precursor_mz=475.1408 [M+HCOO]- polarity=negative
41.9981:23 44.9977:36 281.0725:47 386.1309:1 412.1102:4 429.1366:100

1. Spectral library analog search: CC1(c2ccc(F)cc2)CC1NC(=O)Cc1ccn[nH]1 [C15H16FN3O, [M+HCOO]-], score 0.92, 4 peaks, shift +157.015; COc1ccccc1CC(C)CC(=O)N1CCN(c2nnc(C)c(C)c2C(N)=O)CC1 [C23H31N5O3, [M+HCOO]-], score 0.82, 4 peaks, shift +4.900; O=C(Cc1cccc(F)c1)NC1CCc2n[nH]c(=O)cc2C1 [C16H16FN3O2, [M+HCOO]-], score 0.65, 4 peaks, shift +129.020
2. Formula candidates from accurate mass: C16H26ClF3N4O2S (+2.1 ppm), C24H19FN4O3 (-3.5 ppm), C17H28ClFO9 (+4.7 ppm), C13H24F2N6O6S (-4.7 ppm); 111 CHNOPSFCl formulas within 5 ppm
3. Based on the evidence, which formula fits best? C24H19FN4O3
4. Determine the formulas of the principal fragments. 429.1366 C24H18FN4O3-; 412.1102 C24H15FN3O3-; 41.9981 CNO-
5. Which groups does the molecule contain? amide; urea; benzene ring; aryl fluoride
6. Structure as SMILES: NC(=O)Nc1ccc(CNC(=O)c2ccccc2-c2ncc(-c3ccc(F)cc3)o2)cc1
7. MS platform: Orbitrap ID-X
8. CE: NCE 15
